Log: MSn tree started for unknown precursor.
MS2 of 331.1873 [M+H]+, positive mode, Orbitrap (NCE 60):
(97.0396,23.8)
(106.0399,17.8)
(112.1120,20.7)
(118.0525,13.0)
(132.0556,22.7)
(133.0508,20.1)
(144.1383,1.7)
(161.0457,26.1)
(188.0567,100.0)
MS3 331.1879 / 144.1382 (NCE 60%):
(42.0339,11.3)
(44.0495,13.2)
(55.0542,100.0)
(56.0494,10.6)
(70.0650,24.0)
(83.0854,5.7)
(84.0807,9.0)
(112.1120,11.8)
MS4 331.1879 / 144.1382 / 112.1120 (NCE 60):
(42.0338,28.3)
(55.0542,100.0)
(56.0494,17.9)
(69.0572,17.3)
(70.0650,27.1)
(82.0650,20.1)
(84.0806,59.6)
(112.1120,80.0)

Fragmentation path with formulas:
C16H23N6O2+, minus C8H5N5O gives C8H18NO+, minus CH4O gives C7H14N+
Neutral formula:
C16H22N6O2
Can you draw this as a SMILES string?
COCC1(C)CCN(C(=O)Nc2cnn(-c3ncccn3)c2)CC1
